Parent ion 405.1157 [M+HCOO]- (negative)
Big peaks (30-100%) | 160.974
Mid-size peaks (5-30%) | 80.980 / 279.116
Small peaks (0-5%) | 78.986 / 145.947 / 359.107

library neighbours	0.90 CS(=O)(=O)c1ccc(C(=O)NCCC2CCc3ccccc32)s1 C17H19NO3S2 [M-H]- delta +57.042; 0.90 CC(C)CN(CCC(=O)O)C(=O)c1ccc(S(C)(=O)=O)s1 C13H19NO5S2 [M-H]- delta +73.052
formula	C15H24N2O4S2
fragments	279.116 C14H19N2O2S-, 160.974 C5H5O2S2-, 80.980 C4HS-
smiles	COC1(C)CCCN(C(=O)NCc2ccc(S(C)(=O)=O)s2)CC1
instrument	Bruker timsTOF Pro 2
collision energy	40 eV
ccs	192.4
